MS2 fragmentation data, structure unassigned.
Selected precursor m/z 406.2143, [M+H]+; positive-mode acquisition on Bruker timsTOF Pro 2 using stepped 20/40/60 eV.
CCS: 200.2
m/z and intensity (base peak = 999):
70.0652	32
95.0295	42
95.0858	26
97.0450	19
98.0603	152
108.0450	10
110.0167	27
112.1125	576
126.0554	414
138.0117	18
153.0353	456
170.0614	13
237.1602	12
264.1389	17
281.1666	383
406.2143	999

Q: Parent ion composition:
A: C21H29FN3O4+
Q: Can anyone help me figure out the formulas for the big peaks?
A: 153.0353 C8H6FO2+; 126.0554 C6H8NO2+; 112.1125 C7H14N+
Q: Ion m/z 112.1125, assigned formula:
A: C7H14N+
Q: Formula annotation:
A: C21H28FN3O4
Q: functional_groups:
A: amide; lactam; methoxy; benzene ring; piperidine; aryl fluoride
Q: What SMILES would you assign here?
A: COc1ccc(F)cc1C(=O)NC1CN(C(=O)CC2CCNC2=O)CC(C)(C)C1
